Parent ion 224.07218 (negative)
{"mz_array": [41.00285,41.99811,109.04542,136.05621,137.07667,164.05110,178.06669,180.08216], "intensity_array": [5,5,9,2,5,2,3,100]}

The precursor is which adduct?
[M-H]-
Neutral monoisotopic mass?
225.0801
Possible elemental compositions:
C6H13ClFN5O (+0.8 ppm), C7H11N7S (-0.9 ppm), C9H14F3NS (-2.0 ppm), C14H11NO2 (+2.1 ppm), C11H12FNO3 (-3.0 ppm); 7 CHNOPSFCl formulas within 5 ppm
Formula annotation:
C11H12FNO3
Elucidated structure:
O=C(C)NC(C(=O)O)c1ccc(F)c(C)c1
Instrument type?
Orbitrap ID-X
Energy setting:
NCE 15/20/60 merged
